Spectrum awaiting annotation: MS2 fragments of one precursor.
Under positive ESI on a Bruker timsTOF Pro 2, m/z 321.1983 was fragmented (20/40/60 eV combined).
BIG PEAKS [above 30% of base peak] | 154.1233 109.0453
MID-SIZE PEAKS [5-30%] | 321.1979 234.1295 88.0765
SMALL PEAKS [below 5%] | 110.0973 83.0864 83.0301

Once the [M+H]+ adduct is accounted for, M = 321.1983 - 1.0073 = 320.1910 Da.
Formula: C18H25FN2O2, +3.2 ppm, RDBE 7 (one of 21 candidates at 10 ppm).
Given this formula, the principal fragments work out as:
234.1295 C14H17FNO+, loss of morpholine (C4H9NO)
154.1233 C9H16NO+, loss of C9H10FNO
109.0453 C7H6F+, loss of C11H20N2O2; fluorobenzyl
88.0765 C4H10NO+, loss of C14H16FNO
Substructure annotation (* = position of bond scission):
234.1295 *C1(CC(=O)NCc2ccc(F)cc2)CCCC1
154.1233 *C1(N2CCOCC2)CCCC1
109.0453 *Cc1ccc(F)cc1
88.0765 *N1CCOCC1
This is N-[(4-fluorophenyl)methyl]-2-[1-(morpholin-4-yl)cyclopentyl]acetamide (C18H25FN2O2): O=C(CC1(N2CCOCC2)CCCC1)NCc1ccc(F)cc1
